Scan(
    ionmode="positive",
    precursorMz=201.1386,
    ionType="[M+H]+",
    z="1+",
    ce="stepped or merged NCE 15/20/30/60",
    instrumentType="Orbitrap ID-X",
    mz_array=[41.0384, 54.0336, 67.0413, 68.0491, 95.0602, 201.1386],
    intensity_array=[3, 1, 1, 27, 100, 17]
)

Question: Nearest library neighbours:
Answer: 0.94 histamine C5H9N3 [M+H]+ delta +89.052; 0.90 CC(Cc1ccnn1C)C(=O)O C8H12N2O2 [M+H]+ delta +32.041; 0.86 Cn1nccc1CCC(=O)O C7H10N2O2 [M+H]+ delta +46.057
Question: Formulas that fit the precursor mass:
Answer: C13H16N2 (-0.1 ppm)
Question: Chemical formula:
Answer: C13H16N2
Question: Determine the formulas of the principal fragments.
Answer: 95.0602 C5H7N2+
Question: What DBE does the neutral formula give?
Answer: 7
Question: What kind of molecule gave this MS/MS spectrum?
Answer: Benzene and substituted derivatives / Xylenes
Question: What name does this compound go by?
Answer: 4-[(1S)-1-(2,3-dimethylphenyl)ethyl]-1H-imidazole
Question: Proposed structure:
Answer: Cc1cccc(C(C)c2cnc[nH]2)c1C
